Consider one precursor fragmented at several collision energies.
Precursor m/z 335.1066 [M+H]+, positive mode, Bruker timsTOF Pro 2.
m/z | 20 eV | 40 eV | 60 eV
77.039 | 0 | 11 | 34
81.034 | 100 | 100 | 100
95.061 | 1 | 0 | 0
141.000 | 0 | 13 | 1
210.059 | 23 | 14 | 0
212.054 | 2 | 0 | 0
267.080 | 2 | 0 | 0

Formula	C16H18N2O4S
Smiles	O=C(NCc1ccco1)C1CCCN1S(=O)(=O)c1ccccc1
Name	1-(benzenesulfonyl)-N-[(furan-2-yl)methyl]pyrrolidine-2-carboxamide
